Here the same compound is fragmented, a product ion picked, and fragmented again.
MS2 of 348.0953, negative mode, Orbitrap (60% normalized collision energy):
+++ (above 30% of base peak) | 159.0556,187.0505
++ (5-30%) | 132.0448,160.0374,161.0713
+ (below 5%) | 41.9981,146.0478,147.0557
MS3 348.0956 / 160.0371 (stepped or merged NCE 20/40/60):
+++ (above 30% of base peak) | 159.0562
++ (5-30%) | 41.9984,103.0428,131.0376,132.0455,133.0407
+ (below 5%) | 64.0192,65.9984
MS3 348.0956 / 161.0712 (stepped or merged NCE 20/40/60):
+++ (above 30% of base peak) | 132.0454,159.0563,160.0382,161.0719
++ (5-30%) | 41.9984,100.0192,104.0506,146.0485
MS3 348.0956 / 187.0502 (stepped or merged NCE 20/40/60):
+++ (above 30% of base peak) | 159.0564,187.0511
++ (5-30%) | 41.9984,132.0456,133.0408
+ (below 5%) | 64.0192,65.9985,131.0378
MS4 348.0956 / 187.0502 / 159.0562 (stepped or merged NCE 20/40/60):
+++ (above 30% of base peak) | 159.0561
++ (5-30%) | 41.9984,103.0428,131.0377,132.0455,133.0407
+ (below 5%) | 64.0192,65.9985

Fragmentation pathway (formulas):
C17H13F3N3O2-, minus C10H8N2O2 gives C7H5F3N-
C17H13F3N3O2-, minus C8H4F3NO gives C9H9N2O-
C17H13F3N3O2-, minus C7H6F3N gives C10H7N2O2-, minus CO gives C9H7N2O-
Adduct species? [M-H]-
Which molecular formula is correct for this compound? C17H14F3N3O2
Molecular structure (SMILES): c1(=O)c(C#N)c(C)cc(C)n1CC(=O)Nc1ccccc1C(F)(F)F
